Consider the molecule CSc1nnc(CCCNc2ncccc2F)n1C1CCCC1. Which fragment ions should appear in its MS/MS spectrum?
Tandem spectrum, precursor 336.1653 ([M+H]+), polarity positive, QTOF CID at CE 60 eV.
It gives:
68.051 7
74.007 12
81.046 7
89.018 30
108.057 11
109.064 10
110.072 24
113.052 12
128.029 32
140.029 13
141.036 59
156.060 100
CCS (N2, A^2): 178.2
